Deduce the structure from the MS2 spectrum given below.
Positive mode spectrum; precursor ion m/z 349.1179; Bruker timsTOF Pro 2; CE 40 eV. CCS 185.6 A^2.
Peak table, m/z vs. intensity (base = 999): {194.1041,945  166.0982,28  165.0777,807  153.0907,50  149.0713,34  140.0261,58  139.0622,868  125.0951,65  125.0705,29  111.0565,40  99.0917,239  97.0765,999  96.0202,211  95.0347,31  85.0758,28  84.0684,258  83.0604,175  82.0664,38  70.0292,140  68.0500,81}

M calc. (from [M+H]+): 349.1179 - 1.0073 = 348.1106 Da
The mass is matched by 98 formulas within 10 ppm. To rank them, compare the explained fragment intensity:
C10H14F2N8O4 0.0 ppm, 100%
C20H16N2O4 -1.1 ppm, 100%
C15H17ClN6O2 +1.4 ppm, 100%
C14H17N6O3P +1.9 ppm, 100%
Coverage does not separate C15H17ClN6O2 from C20H16N2O4; the formula is C15H17ClN6O2 (+1.4 ppm, RDBE 10).
Observed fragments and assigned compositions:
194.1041 C8H12N5O+, loss of C7H6ClNO
165.0777 C7H9N4O+, loss of C8H9ClN2O
139.0622 C5H7N4O+, loss of C10H11ClN2O
97.0765 C5H9N2+, loss of C10H9ClN4O2
84.0684 C4H8N2+, loss of C11H10ClN4O2
Annotation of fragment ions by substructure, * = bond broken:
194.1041 *CN1CCN(C(=O)c2c[nH]nn2)CC1
165.0777 *CCN(CC*)C(=O)c1c[nH]nn1
97.0765 *CN1CCN(*)CC1
84.0684 *N1CCN(*)CC1
The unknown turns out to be N-(2-chlorophenyl)-2-[4-(1H-1,2,3-triazole-4-carbonyl)piperazin-1-yl]acetamide; its formula is C15H17ClN6O2 and its SMILES is O=C(CN1CCN(C(=O)c2c[nH]nn2)CC1)Nc1ccccc1Cl.
